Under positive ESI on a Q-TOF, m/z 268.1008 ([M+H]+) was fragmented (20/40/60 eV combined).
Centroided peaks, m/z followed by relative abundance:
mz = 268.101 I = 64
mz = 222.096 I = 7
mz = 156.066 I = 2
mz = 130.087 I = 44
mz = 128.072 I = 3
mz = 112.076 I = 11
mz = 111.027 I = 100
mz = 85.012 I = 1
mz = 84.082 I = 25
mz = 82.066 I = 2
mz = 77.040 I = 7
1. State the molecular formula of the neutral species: C13H17NO3S
2. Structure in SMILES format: CC(C(=O)N1CCC(C)(C(=O)O)C1)c1cccs1
